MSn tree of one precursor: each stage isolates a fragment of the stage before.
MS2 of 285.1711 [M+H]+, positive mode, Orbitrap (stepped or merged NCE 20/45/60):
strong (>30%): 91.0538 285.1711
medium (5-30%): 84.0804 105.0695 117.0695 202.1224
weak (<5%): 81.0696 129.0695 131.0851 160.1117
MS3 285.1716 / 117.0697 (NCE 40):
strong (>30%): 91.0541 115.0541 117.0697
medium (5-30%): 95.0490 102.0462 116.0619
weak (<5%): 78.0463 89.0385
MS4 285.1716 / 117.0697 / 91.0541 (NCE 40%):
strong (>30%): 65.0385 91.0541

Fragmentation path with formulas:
C16H21N4O+, minus C7H12N4O gives C9H9+, minus C2H2 gives C7H7+
Empirical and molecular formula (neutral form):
C16H20N4O
Annotation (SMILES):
c1nnn(C)c1C(=O)N1CCCC(C)(c2ccccc2)C1
